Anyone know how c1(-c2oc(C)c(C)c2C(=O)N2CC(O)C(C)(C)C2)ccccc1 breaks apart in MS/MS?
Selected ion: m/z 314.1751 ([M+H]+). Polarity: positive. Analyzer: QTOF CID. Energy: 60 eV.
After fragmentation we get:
| mass | rel_int | label |
| :--- | :--- | :--- |
| 77.039 | 48 | C6H5+ |
| 79.055 | 7 | C6H7+ |
| 80.051 | 5 | C5H6N+ |
| 81.058 | 3 | C5H7N+ |
| 81.071 | 4 | C6H9+ |
| 82.066 | 2 | C5H8N+ |
| 86.024 | 5 | C3H4NO2+ |
| 90.034 | 2 | C6H4N+ |
| 91.055 | 2 |  |
| 105.034 | 100 | C7H5O+ |
| 115.054 | 3 |  |
| 127.055 | 5 | C10H7+ |
| 128.062 | 24 | C10H8+ |
| 143.086 | 18 | C11H11+ |
| 171.081 | 7 | C12H11O+ |
| 199.076 | 17 | C13H11O2+ |
CCS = 174.4
